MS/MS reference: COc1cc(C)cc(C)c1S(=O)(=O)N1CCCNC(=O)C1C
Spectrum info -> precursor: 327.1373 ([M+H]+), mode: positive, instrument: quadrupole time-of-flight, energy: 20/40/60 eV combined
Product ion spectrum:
strong (>30%): 105.0711 199.0435 299.1431
medium (5-30%): 79.0553 91.0553 151.0766 163.0544
Ion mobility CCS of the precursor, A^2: 168.3
